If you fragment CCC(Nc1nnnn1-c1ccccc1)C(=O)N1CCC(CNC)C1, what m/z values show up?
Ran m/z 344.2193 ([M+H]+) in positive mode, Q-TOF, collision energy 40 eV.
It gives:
mz Height
174.103 100
145.040 4
141.104 6
133.065 16
119.061 5
115.124 5
93.058 13
92.050 5
84.081 7
83.073 7
82.065 4
